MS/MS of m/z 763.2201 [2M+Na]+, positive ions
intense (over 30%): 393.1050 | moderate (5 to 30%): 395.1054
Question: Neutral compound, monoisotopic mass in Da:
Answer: 370.1151
Question: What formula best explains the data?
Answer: C20H19FN2O2S
Question: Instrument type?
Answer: Bruker timsTOF Pro 2
Question: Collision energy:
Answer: 40 eV
Question: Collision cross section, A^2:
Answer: 265.6
